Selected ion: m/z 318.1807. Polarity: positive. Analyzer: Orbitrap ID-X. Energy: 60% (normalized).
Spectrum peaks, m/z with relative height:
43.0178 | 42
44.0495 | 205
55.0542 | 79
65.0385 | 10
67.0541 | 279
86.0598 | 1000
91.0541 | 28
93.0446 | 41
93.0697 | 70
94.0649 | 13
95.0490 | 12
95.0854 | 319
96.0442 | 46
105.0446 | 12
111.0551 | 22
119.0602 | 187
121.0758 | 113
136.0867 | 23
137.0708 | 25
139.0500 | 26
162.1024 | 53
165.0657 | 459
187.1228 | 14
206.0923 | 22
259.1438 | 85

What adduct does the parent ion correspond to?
[M+H]+
Exact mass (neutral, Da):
317.1739
Ion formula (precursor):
C17H24N3O3+
Top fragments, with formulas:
259.1438 C15H19N2O2+, 165.0657 C8H9N2O2+, 121.0758 C7H9N2+, 119.0602 C7H7N2+, 95.0854 C7H11+, 86.0598 C4H8NO+, 67.0541 C5H7+, 44.0495 C2H6N+
The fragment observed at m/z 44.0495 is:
C2H6N+
Which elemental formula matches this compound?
C17H23N3O3
RDBE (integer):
8
Q: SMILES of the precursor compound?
CC(=O)N1CCN(c2cccc(C(=O)O)n2)CC12CCCCC2
